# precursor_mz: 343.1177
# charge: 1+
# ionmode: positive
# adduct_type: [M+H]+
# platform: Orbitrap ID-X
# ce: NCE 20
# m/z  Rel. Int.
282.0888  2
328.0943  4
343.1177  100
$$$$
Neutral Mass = 342.1103
Formula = C19H18O6
Fragments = 328.0943 C18H16O6+
Np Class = Shikimates and Phenylpropanoids / Flavonoids
Groups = methoxy, benzene ring
Name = Scutellarein tetramethyl ether
Smiles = COc1ccc(-c2cc(=O)c3c(OC)c(OC)c(OC)cc3o2)cc1
Main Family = Lamiaceae
